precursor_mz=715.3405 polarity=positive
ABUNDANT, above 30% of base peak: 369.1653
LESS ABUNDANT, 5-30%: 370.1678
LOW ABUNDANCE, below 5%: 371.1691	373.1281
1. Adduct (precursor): [2M+Na]+
2. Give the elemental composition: C16H22N6O3
3. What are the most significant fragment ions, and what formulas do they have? 369.1653 C16H22N6NaO3+
4. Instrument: Bruker timsTOF Pro 2
5. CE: 20 eV
6. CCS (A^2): 260.7
